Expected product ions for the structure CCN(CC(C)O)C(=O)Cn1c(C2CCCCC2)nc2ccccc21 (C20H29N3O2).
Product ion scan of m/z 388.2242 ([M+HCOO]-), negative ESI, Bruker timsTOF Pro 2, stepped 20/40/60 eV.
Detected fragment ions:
197.1086, int 0.095; 198.1158, int 0.167; 199.1234, int 0.140; 211.1246, int 0.080; 213.1394, int 0.261; 239.1192, int 0.098; 239.1277, int 0.022; 298.1921, int 0.422; 342.2180, int 1.000
